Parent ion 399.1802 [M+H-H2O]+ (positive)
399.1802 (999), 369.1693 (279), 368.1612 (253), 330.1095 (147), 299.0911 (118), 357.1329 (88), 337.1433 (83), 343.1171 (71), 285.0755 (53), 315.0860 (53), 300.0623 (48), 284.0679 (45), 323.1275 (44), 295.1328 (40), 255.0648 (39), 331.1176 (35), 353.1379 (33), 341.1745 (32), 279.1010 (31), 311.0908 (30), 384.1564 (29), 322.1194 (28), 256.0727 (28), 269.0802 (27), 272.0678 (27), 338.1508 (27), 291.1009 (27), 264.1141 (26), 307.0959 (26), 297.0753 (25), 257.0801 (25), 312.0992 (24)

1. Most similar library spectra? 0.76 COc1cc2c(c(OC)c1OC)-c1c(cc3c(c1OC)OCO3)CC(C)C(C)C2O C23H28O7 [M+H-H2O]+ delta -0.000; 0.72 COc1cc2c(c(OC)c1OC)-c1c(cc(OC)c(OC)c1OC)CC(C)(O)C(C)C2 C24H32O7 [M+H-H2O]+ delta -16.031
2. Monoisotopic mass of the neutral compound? 416.1835
3. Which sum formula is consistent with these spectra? C23H28O7
4. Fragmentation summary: 369.1693 C22H25O5+, 368.1612 C22H24O5+, 357.1329 C20H21O6+, 330.1095 C18H18O6+, 299.0911 C17H15O5+
5. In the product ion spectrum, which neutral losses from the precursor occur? CH2O (formaldehyde) to 369.1693
6. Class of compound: Tannins / Hydrolyzable tannins
7. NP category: Shikimates and Phenylpropanoids > Lignans
8. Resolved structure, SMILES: COc1cc2c(c(OC)c1OC)-c1c(cc3c(c1OC)OCO3)CC(C)C(C)(O)C2
9. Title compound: Besigomsin
10. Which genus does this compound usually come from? Schisandra
11. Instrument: Orbitrap ID-X
12. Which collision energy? merged NCE 15/20/30/60
